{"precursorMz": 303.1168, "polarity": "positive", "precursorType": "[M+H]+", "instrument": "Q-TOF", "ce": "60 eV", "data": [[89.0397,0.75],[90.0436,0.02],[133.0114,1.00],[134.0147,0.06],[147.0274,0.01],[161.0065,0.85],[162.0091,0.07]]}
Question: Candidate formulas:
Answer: C16H18N2O2S (+2.1 ppm), C11H13F3N6O (-2.5 ppm), C13H22N2O2S2 (-9.1 ppm); 49 CHNOPSFCl formulas within 10 ppm
Question: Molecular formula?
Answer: C16H18N2O2S
Question: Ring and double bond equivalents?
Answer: 9
Question: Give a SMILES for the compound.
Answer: CC(=O)N1CCC(CNC(=O)c2csc3ccccc23)C1
